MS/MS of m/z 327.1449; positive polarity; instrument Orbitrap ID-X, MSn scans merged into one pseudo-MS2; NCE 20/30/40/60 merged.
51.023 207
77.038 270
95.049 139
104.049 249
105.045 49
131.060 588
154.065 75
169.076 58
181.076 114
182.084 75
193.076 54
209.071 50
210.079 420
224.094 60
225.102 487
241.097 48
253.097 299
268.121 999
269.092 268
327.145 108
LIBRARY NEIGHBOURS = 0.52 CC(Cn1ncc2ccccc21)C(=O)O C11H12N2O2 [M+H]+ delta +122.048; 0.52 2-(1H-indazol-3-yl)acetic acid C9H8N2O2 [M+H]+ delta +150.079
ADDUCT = [M+H]+
CANDIDATE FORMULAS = C9H19F5N4O3 (-0.3 ppm), C17H18N4O3 (-0.8 ppm), C16H26Cl2F2 (-1.0 ppm), C9H20ClFN8O2 (-1.7 ppm), C14H19FN4O4 (-4.3 ppm); 24 CHNOPSFCl formulas within 5 ppm
FORMULA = C17H18N4O3
RDBE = 11
GROUPS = methoxy, benzene ring
SMILES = COc1cc(-c2nnn(-c3ccccc3)c2N)cc(OC)c1OC
